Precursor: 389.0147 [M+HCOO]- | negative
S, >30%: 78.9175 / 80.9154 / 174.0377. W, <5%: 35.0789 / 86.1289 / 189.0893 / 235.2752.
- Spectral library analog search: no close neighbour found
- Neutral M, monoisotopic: 344.0172
- Molecular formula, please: C13H14BrFN2O3
- Assign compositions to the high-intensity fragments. 78.9175 Br-
- Assign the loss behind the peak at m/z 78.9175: C14H15FN2O5
- What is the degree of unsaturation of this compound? 7
- Translate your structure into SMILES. NC(=O)C1(O)CCCN(C(=O)c2cc(F)ccc2Br)C1
- Which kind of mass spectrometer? Bruker timsTOF Pro 2
- Which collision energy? 60 eV
- CCS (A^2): 172.5
